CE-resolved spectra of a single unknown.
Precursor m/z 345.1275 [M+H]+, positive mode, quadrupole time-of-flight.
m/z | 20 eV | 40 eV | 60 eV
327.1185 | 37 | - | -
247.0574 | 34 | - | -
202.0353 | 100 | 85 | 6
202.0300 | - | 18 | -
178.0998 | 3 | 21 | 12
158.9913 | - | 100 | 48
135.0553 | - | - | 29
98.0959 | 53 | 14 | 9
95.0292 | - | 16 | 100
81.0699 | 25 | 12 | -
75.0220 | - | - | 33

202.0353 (C8H9FNO2S+) dominates at low energy and 95.0292 (C6H4F+) at high energy.
{"fragments": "327.1185 C15H20FN2O3S+, 202.0353 C8H9FNO2S+, 158.9913 C6H4FO2S+, 98.0959 C6H12N+, 95.0292 C6H4F+, 81.0699 C6H9+, 75.0220 C6H3+", "formula": "C15H21FN2O4S", "smiles": "CC(NS(=O)(=O)c1ccccc1F)C(=O)NCCC1(CO)CC1"}
